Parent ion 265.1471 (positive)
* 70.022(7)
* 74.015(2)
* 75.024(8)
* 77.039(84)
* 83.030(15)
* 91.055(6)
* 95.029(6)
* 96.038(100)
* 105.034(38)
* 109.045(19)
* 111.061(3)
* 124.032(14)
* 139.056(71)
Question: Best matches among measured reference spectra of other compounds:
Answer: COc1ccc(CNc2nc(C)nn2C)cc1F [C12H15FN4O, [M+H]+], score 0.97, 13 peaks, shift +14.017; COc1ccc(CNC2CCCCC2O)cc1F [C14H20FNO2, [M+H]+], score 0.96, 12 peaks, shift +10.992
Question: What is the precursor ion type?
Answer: [M+H]+
Question: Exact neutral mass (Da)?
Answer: 264.1386
Question: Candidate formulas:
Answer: C10H18F2N4O2 (+0.2 ppm), C15H21ClN2 (+1.9 ppm), C13H17FN4O (+4.5 ppm); 13 CHNOPSFCl formulas within 10 ppm
Question: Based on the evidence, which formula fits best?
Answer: C13H17FN4O
Question: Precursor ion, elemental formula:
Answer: C13H18FN4O+
Question: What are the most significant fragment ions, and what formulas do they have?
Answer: 139.056 C8H8FO+, 109.045 C7H6F+, 105.034 C7H5O+, 96.038 C6H5F+, 83.030 C5H4F+
Question: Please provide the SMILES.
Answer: COc1ccc(CN(C)Cc2cn(C)nn2)cc1F
Question: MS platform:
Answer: Bruker timsTOF Pro 2
Question: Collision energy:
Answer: 60 eV
Question: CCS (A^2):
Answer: 161.4
